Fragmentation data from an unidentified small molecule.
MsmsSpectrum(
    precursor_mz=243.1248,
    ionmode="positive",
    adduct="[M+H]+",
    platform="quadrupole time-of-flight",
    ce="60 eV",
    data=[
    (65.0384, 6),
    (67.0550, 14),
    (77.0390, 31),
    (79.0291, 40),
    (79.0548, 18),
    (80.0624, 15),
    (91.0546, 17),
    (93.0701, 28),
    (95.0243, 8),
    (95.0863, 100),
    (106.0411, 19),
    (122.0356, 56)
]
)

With [M+H]+ as the ion type, we get M = 243.1248 - 1.0073 = 242.1175.
13 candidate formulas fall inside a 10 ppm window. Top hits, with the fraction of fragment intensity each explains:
C10H15FN4O2 -1.6 ppm, 100%
C13H14N4O +3.1 ppm, 100%
C11H19N2O2P -3.7 ppm, 100%
C12H19ClN2O -4.4 ppm, 100%
C12H18O5 +8.7 ppm, 86%
Result: C13H14N4O (+3.1 ppm, RDBE 9). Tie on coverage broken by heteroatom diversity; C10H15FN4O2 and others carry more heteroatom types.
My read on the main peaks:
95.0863 C7H11+, loss of C6H4N4O
93.0701 C7H9+, loss of C6H6N4O
80.0624 C6H8+, loss of C7H7N4O
79.0548 C6H7+, loss of C7H8N4O
79.0291 C4H3N2+, loss of C9H12N2O
67.0550 C5H7+, loss of C8H8N4O
65.0384 C5H5+, loss of C8H10N4O
Product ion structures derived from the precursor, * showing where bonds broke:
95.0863 *C1C2CCC1CC2
93.0701 *C1C2CCC1CC2
80.0624 *C1CCC(*)CC1
79.0548 *C1CCC(*)CC1
Output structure c1cc(-c2noc(C3C4CCC3CC4)n2)ncn1, formula C13H14N4O.
